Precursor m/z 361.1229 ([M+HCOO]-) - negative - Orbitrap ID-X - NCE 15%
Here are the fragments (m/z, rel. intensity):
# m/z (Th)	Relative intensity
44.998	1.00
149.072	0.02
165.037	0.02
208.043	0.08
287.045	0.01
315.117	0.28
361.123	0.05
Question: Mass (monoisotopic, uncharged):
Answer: 316.1245
Question: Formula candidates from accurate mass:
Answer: C11H19F3N2O5 (+0.3 ppm), C9H22ClFN6OS (-0.4 ppm), C17H20N2O2S (+0.5 ppm), C8H21ClN6O5 (-4.7 ppm); 26 CHNOPSFCl formulas within 5 ppm
Question: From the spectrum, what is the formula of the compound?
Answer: C17H20N2O2S
Question: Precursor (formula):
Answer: C18H21N2O4S-
Question: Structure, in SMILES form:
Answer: CSc1ccc(C(O)CNC(=O)NCc2ccccc2)cc1
